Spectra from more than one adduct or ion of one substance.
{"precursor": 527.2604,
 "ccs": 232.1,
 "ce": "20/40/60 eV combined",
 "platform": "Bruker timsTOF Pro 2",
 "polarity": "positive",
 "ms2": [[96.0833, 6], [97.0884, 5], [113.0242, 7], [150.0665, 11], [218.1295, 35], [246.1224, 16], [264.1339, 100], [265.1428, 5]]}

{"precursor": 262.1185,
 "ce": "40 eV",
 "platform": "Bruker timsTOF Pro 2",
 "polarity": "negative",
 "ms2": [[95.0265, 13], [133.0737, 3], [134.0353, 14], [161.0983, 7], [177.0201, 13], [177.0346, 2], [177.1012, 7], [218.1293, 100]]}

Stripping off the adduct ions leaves 263.1266 from 527.2604 as [2M+H]+, 263.1258 from 262.1185 as [M-H]-.
Question: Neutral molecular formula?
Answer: C13H17N3O3
Question: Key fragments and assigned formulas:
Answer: from the [2M+H]+ precursor, 264.1339 C13H18N3O3+, 246.1224 C13H16N3O2+, 218.1295 C12H16N3O+, 150.0665 C7H8N3O+, 113.0242 C5H5O3+
Question: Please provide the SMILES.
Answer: O=C(c1ccc(C)nn1)N1CCCC(C)(C(=O)O)C1
